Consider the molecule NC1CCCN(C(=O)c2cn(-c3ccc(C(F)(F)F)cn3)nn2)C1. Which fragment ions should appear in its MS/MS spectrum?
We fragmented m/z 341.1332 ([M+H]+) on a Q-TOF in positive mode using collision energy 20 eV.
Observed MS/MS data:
313.127 → 100
341.134 → 41 (C14H16F3N6O+)
84.081 → 39 (C5H10N+)
151.087 → 38
296.101 → 30
213.028 → 30
324.107 → 19 (C14H13F3N5O+)
230.054 → 18
Ion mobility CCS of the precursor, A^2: 181.5
